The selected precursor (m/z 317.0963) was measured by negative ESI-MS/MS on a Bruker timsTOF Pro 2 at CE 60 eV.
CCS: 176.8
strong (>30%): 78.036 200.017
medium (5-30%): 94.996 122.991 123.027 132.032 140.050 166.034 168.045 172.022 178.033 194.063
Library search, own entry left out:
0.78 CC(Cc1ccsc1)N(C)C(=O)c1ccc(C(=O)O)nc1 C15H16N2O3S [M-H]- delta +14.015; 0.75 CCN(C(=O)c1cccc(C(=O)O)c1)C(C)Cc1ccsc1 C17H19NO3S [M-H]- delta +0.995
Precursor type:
[M-H]-
Candidate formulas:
C16H18N2O3S (-0.7 ppm), C14H20FO5P (+1.1 ppm), C16H15FN2O4 (+6.3 ppm); 65 CHNOPSFCl formulas within 10 ppm
So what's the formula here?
C16H18N2O3S
Determine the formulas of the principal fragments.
123.027 C7H7S-; 94.996 C5H3S-; 78.036 C5H4N-
Contained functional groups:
carboxylic acid; amide; pyridine; thiophene
Structure, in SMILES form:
CCN(C(=O)c1cncc(C(=O)O)c1)C(C)Cc1ccsc1
Identify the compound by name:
5-{ethyl[1-(thiophen-3-yl)propan-2-yl]carbamoyl}pyridine-3-carboxylic acid
